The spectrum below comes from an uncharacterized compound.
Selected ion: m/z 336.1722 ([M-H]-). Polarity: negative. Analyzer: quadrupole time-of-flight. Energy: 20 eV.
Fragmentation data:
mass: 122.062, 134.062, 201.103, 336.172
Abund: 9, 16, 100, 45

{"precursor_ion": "C20H22N3O2-", "formula": "C20H23N3O2", "rdbe": "11", "name": "N-[(4,6-dimethyl-2-oxo-1,2-dihydropyridin-3-yl)methyl]-1-propyl-1H-indole-3-carboxamide", "smiles": "CCCn1cc(C(=O)NCc2c(C)cc(C)[nH]c2=O)c2ccccc21"}
